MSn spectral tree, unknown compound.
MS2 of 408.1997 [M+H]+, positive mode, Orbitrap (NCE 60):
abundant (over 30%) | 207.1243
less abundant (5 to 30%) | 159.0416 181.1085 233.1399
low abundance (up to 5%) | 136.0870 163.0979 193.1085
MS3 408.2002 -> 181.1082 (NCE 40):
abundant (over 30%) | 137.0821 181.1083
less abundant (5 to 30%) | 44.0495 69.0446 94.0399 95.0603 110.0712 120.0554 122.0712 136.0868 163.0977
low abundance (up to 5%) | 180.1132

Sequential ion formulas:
C20H25F3N5O+ -(C12H12F3N)-> C8H13N4O+
Deduce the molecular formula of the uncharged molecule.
C20H24F3N5O
Identify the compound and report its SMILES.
c1ccc(CN2CCN(c3nccc(N4CCOCC4)n3)CC2)cc1C(F)(F)F
Name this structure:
4-[2-(4-{[3-(trifluoromethyl)phenyl]methyl}piperazin-1-yl)pyrimidin-4-yl]morpholine
